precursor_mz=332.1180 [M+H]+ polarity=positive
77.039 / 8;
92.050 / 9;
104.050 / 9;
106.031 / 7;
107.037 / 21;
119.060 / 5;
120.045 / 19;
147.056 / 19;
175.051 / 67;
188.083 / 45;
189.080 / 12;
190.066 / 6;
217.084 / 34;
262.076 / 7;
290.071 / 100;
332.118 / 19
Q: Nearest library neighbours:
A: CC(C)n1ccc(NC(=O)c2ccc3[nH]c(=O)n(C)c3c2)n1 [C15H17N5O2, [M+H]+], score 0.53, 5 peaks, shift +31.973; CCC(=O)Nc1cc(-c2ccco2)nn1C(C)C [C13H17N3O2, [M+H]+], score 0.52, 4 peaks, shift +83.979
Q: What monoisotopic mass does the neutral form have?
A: 331.1103
Q: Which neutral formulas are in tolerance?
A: C15H17N5O2S (+1.3 ppm), C9H22ClN5O4S (+7.9 ppm), C15H22FNO2S2 (+9.4 ppm); 58 CHNOPSFCl formulas within 10 ppm
Q: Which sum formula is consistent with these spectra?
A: C15H17N5O2S
Q: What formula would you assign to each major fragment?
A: 290.071 C12H12N5O2S+, 217.084 C11H11N3O2+, 188.083 C10H10N3O+, 175.051 C9H7N2O2+, 147.056 C8H7N2O+
Q: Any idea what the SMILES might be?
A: CCCc1noc2nc(CC)cc(C(=O)N(C)c3nncs3)c12
Q: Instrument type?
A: Bruker timsTOF Pro 2
Q: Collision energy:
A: stepped 20/40/60 eV
Q: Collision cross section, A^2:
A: 173.1
